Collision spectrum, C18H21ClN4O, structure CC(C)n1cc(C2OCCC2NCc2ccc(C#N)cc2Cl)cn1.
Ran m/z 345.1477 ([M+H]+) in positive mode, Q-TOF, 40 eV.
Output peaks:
81.045 4
109.077 3
122.072 11
123.001 4
135.081 4
150.012 100
153.091 7
164.119 20
195.138 7
285.091 4
303.101 15
